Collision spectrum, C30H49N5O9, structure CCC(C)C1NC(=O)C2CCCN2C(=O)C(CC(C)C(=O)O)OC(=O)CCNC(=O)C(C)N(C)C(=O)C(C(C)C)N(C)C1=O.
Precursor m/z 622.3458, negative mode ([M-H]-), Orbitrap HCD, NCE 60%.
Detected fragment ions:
[240.1706,16]
[209.1289,8]
[196.0978,6]
[193.0978,8]
[181.1340,7]
[173.0927,32]
[168.1031,6]
[165.1028,13]
[165.0667,8]
[143.1188,8]
[142.0505,11]
[136.1130,10]
[127.0510,15]
[114.0558,19]
[101.0717,100]
[96.0452,15]
[88.0400,39]
[83.0499,16]
[73.0292,10] "C3H5O2-"
[71.0135,8] "C3H3O2-"
